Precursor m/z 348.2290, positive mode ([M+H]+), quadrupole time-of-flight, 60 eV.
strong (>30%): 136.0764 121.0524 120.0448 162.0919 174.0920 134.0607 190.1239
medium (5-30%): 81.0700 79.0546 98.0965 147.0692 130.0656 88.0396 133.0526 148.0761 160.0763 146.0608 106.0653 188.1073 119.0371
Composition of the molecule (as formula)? C19H29N3O3. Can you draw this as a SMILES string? c1ccc(N2CCC(NC(=O)N3CCCC(CO)C3)CC2)c(OC)c1.
